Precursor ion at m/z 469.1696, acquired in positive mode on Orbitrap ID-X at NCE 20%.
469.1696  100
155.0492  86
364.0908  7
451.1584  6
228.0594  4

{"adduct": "[M+H]+", "neutral_mass": "468.1620", "candidate_formulas": "C27H24N4O2S (+0.7 ppm), C17H35Cl2FN2O5S (-1.0 ppm), C11H21F5N10O5 (+1.4 ppm), C32H21FN2O (-3.1 ppm); 159 CHNOPSFCl formulas within 5 ppm", "formula": "C27H24N4O2S", "class": "Naphthalenes / Naphthalenecarboxylic acids and derivatives", "smiles": "c1(NC(=O)c2ccc3ccccc3c2)ccccc1-c1cn2c(CN3CCC(O)C3)csc2n1"}
